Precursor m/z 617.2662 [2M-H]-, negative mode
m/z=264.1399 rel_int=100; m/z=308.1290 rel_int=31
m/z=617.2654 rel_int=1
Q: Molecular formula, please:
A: C19H19NO3
Q: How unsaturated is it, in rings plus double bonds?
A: 11
Q: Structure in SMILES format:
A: c1ccc(C2CC2C(=O)Nc2cccc(CC(=O)O)c2)c(C)c1
Q: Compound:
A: rac-2-{3-[(1R,2R)-2-(2-methylphenyl)cyclopropaneamido]phenyl}acetic acid
Q: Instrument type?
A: Bruker timsTOF Pro 2
Q: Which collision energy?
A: 20 eV
Q: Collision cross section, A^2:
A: 257.5
